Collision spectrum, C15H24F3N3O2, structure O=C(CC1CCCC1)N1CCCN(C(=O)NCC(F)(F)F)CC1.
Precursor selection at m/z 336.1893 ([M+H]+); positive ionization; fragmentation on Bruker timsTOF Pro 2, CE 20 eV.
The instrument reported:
101.108  100, 336.190  70, 127.087  51
226.117  47, 211.181  21, 237.160  12
83.086  5, 111.081  5
Collision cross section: 170.7
